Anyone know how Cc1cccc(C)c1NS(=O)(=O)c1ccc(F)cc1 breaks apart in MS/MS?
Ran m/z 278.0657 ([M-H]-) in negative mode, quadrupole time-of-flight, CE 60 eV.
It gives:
95.030 100 C6H4F-
120.082 9 C8H10N-
158.992 8 C6H4FO2S-
111.025 5
